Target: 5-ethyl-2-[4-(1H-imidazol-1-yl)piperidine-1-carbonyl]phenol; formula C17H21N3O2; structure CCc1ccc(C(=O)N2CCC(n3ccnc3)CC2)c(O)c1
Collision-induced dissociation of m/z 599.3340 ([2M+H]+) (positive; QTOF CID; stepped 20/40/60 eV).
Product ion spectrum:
Major [30-100%]: m/z 300.1713 [C17H22N3O2+]
Moderate [5-30%]: m/z 149.0613 [C9H9O2+]	152.1190 [C8H14N3+]
Minor [0-5%]: m/z 69.0441 [C3H5N2+]
